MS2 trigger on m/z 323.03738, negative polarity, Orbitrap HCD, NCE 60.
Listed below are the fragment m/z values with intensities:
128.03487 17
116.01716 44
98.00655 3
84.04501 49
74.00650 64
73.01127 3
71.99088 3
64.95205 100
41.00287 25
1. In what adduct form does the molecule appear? [M-H]-
2. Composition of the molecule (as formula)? C10H16N2O6S2
3. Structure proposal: CC(=O)NC(CSSCC(NC(C)=O)C(=O)O)C(=O)O
4. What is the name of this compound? N,N'-Diacetyl-L-cystine
